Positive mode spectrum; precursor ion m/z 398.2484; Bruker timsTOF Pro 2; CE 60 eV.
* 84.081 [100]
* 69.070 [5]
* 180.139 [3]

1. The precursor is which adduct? [M+H]+
2. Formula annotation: C20H35N3O3S
3. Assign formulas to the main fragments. 180.139 C11H18NO+, 84.081 C5H10N+, 69.070 C5H9+
4. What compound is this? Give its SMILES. O=C(C1CCCC1)N1CCCC(S(=O)(=O)N2CCCC2CN2CCCC2)C1
